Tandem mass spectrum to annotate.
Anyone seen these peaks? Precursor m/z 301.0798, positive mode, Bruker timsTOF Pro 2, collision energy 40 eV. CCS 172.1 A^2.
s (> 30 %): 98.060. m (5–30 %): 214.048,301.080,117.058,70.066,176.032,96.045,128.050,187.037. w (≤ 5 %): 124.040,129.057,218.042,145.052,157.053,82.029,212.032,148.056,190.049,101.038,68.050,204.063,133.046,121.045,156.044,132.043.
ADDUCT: [M+H]+
NEUTRAL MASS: 300.0722
PRECURSOR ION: C13H12F3N2O3+
FORMULA: C13H11F3N2O3
SMILES: Cc1nc(C)c(C(=O)Nc2ccc(OC(F)(F)F)cc2)o1
NAME: 2,4-dimethyl-N-[4-(trifluoromethoxy)phenyl]-1,3-oxazole-5-carboxamide
